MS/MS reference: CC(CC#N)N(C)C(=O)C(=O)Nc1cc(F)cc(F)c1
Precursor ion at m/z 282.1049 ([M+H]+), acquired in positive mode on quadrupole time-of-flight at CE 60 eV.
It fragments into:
mz,intensity
68.051,44
71.051,5
83.031,28
101.020,60
102.013,20
102.046,5
108.024,100
111.026,26
113.021,55
128.030,45
128.036,20
250.071,3
